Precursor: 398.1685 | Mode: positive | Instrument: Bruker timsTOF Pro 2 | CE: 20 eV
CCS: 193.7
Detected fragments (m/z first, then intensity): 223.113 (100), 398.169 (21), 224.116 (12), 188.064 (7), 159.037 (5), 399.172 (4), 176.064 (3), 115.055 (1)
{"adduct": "[M+H]+", "candidate_formulas": "C22H21F2N3O2 (+2.6 ppm), C11H24ClN9O5 (+5.9 ppm), C21H29ClFNOS (-7.6 ppm); 108 CHNOPSFCl formulas within 10 ppm", "formula": "C22H21F2N3O2", "fragments": "188.064 C7H8F2N3O+, 159.037 C6H5F2N2O+", "rdbe": "13", "groups": "amide, methoxy, benzene ring, pyrazole", "smiles": "COc1ccc2c(c1)CN(C(=O)c1ccn(CC(F)F)n1)C(c1ccccc1)C2"}
